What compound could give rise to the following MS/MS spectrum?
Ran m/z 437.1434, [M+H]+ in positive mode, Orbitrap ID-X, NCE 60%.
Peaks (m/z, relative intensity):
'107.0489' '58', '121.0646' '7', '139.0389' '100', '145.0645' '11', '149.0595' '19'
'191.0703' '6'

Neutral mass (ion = [M+H]+): 437.1434 - 1.0073 = 436.1361 Da.
Searched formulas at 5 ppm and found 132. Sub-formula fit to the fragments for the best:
C16H25ClN4O8 +0.1 ppm, 100%
C18H16N10O4 +1.2 ppm, 100%
C21H24O10 -1.9 ppm, 100%
Fragment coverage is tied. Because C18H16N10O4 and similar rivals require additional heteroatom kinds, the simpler C21H24O10 is chosen (-1.9 ppm; RDBE 10).
Fragments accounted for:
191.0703 C11H11O3+, loss of C10H14O7
149.0595 C9H9O2+, loss of C12H16O8
139.0389 C7H7O3+, loss of C14H18O7
121.0646 C8H9O+, loss of C13H16O9
107.0489 C7H7O+, loss of C14H18O9; hydroxybenzyl
For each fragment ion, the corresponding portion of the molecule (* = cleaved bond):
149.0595 *CC(O)C(*)c1ccc(O)cc1
107.0489 *C(*)c1ccc(O)cc1
Spectrum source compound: OCC1OC(Oc2cc(O)c3c(c2)OC(c2ccc(O)cc2)C(O)C3)C(O)C(O)C1O, C21H24O10.
Can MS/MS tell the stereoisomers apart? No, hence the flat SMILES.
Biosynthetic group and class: Shikimates and Phenylpropanoids; Flavonoids
